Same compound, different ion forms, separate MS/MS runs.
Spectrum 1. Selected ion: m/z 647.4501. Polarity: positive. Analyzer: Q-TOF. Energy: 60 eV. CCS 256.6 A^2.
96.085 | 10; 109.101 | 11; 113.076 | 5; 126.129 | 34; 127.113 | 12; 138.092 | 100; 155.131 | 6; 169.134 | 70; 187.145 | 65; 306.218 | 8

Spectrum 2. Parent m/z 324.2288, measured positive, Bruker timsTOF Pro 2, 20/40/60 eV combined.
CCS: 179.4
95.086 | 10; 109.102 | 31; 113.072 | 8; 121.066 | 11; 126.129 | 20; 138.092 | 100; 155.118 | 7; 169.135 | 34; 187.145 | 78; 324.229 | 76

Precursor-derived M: 323.2214 from 647.4501 as [2M+H]+; 323.2215 from 324.2288 as [M+H]+.
FORMULA	C17H29N3O3
FRAGMENTS	from the [2M+H]+ precursor, 187.145 C9H19N2O2+, 169.134 C9H17N2O+, 138.092 C8H12NO+, 127.113 C8H15O+, 126.129 C8H16N+
SMILES	CC1(C)CC(NC(=O)NC23CCCCC2NC(=O)C3)C(C)(C)O1
